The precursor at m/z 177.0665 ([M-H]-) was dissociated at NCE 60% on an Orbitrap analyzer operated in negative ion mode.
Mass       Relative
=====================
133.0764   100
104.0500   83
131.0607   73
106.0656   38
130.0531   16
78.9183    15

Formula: C9H10N2O2
Neutral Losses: CO2 (carbon dioxide) to 133.0764; CH2O2 (formic acid (or H2O + CO)) to 131.0607
Smiles: Nc1ncc2c(c1C(=O)O)CCC2
